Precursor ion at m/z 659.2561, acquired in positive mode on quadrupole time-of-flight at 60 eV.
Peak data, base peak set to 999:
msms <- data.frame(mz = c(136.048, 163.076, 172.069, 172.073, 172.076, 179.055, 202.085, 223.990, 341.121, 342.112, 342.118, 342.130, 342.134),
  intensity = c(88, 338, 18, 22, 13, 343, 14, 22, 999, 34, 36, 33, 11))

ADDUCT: [2M+Na]+
NEUTRAL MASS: 318.1328
FORMULA: C15H18N4O4
PRECURSOR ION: C30H36N8NaO8+
NAME: 1-[2-(1,3-dioxaindan-5-yl)propan-2-yl]-3-[(3-methyl-1,2,4-oxadiazol-5-yl)methyl]urea
SMILES: Cc1noc(CNC(=O)NC(C)(C)c2ccc3c(c2)OCO3)n1
